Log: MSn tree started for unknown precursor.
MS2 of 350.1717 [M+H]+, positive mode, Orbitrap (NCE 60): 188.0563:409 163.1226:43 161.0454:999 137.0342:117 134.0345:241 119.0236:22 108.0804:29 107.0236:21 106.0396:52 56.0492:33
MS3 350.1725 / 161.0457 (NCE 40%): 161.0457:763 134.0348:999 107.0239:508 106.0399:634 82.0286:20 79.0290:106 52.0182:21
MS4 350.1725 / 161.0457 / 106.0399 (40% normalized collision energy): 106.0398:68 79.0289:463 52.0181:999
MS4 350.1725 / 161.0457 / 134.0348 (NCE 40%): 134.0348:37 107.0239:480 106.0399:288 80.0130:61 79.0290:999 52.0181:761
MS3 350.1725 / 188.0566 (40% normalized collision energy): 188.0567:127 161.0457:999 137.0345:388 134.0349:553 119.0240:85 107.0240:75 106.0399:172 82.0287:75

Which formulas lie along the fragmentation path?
C18H20N7O+, minus C10H14N2 gives C8H6N5O+
Q: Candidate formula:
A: C18H19N7O
Q: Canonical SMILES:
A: O=C(Nc1ccc(-n2nccn2)nc1)N1CCC(c2cccnc2)CC1
